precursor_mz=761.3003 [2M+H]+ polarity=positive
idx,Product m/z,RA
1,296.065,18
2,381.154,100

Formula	C18H19F3N4O2
Instrument	Bruker timsTOF Pro 2
Collision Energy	20/40/60 eV combined
Ccs	263.3
